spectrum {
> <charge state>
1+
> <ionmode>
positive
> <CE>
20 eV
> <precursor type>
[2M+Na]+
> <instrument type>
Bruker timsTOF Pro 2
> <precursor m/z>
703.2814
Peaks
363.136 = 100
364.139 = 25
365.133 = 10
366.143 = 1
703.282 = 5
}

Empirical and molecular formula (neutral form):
C16H24N2O4S
